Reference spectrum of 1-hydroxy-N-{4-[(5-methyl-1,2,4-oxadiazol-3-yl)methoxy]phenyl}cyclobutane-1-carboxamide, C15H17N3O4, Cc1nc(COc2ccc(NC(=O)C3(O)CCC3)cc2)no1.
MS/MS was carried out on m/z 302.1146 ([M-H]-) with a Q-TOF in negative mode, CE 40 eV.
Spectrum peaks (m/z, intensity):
strong (>30%): 107.038 [C6H5NO-] 131.049 134.025 [C7H4NO2-]
medium (5-30%): 97.029 [C5H5O2-]
weak (<5%): 78.035 [C5H4N-] 106.029 [C6H4NO-]
